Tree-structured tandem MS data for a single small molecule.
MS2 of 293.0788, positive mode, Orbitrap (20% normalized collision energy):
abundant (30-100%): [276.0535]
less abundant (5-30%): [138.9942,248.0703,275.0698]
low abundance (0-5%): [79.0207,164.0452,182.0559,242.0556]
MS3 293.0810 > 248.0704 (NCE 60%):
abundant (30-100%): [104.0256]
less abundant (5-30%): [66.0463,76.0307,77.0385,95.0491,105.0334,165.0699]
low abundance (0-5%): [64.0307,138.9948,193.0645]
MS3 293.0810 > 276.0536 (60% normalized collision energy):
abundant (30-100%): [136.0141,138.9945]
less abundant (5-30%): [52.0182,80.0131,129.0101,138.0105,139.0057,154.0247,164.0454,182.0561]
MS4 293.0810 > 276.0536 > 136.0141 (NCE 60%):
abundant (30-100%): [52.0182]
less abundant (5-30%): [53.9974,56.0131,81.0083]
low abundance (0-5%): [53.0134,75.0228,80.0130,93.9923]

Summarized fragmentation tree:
C13H14ClN4O2+ -(HN2O)-> C13H13ClN2O+
C13H14ClN4O2+ -(H3N)-> C13H11ClN3O2+ -(C8H9Cl)-> C5H2N3O2+
adduct	[M+H]+
formula	C13H13ClN4O2
smiles	CCn1cc(NC(=O)c2ccc(Cl)cc2)c(C(N)=O)n1
